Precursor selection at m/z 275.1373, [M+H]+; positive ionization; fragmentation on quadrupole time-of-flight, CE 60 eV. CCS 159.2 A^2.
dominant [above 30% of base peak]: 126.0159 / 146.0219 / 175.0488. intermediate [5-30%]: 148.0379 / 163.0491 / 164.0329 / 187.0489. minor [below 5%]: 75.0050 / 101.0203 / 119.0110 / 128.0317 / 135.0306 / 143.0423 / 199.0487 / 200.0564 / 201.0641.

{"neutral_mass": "274.1293", "precursor_ion": "C13H18F3N2O+", "fragments": "175.0488 C7H6F3N2+, 148.0379 C6H5F3N+, 146.0219 C6H3F3N+", "formula": "C13H17F3N2O", "rdbe": "5", "groups": "alcohol, aniline nitrogen, pyridine, piperidine, trifluoromethyl", "smiles": "CC1CCC(CO)CN1c1ccc(C(F)(F)F)cn1"}
